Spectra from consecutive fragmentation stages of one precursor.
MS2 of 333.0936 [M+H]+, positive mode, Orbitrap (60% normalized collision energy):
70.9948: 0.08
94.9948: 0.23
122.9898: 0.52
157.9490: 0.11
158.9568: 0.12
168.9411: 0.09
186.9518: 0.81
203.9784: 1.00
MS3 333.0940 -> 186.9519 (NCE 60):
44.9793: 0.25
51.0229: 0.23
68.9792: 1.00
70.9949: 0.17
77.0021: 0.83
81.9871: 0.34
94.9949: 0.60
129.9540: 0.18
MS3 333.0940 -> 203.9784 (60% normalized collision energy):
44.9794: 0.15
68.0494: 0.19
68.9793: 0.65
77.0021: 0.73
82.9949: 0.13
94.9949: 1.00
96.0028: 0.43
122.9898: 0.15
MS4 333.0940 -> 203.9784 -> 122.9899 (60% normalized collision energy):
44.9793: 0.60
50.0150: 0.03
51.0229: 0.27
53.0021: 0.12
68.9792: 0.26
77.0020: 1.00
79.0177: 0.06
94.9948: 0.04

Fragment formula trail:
C13H21N2O4S2+ -(C7H18N2O)-> C6H3O3S2+
C13H21N2O4S2+ -(C7H15NO)-> C6H6NO3S2+ -(H3NO2S)-> C6H3OS+
- MolecularFormula: C13H20N2O4S2
- SMILES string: Cc1cc(S(N)(=O)=O)sc1C(=O)N(C)CC1CCCOC1
